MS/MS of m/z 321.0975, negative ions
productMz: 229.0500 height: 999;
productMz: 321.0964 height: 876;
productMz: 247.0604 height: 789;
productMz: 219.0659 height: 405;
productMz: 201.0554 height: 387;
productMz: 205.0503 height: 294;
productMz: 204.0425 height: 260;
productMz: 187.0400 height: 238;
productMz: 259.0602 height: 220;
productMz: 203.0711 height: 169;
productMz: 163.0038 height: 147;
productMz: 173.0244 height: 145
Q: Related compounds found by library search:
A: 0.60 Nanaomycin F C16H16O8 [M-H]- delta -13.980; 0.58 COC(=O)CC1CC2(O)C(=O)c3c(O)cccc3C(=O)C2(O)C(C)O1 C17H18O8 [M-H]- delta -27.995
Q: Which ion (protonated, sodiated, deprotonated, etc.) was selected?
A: [M-H]-
Q: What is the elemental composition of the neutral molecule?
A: C16H18O7
Q: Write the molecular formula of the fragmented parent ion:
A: C16H17O7-
Q: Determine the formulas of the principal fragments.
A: 259.0602 C14H11O5-; 247.0604 C13H11O5-; 229.0500 C13H9O4-; 219.0659 C12H11O4-; 205.0503 C11H9O4-; 204.0425 C11H8O4-; 201.0554 C12H9O3-; 187.0400 C11H7O3-
Q: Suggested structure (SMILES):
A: CC1OC(CCO)CC2(O)C(=O)c3cccc(O)c3C(=O)C12O
Q: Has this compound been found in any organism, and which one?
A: Streptomyces hebeiensis
Q: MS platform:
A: Orbitrap ID-X
Q: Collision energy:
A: NCE 20
